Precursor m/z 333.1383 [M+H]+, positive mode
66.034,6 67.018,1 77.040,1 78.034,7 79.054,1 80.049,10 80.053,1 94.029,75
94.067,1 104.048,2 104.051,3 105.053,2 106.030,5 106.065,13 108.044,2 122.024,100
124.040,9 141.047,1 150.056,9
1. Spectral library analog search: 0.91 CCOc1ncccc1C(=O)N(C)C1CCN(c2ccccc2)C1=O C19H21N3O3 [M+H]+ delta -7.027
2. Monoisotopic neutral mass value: 332.1307
3. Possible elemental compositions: C16H20N4O2S (+1.0 ppm), C9H20N10S2 (-1.1 ppm), C21H17FN2O (-4.4 ppm), C20H22ClFO (-9.9 ppm); 64 CHNOPSFCl formulas within 10 ppm
4. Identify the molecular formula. C16H20N4O2S
5. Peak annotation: 150.056 C8H8NO2+; 122.024 C6H4NO2+; 106.065 C7H8N+; 94.029 C5H4NO+; 80.049 C5H6N+
6. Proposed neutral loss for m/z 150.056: C8H13N3S
7. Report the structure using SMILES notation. CCOc1ncccc1C(=O)Nc1nc2c(s1)CN(CC)CC2
8. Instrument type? Bruker timsTOF Pro 2
9. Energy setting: 60 eV
10. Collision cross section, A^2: 178.4
